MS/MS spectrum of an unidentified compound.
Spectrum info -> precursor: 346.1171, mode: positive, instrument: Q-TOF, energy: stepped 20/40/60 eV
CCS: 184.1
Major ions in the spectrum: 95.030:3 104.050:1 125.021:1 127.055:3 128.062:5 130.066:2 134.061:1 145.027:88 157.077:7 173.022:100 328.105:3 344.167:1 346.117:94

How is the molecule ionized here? [M+H]+. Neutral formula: C18H14F3N3O. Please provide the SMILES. Cc1n[nH]c(-c2ccccc2)c1NC(=O)c1cccc(C(F)(F)F)c1.
